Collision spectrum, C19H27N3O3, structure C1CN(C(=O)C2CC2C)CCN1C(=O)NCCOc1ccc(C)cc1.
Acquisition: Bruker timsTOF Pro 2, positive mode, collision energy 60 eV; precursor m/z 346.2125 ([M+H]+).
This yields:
strong (>30%): 87.092 83.049
medium (5-30%): 156.113 113.071 70.065
weak (<5%): 91.054 85.076 71.060
CCS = 189.0
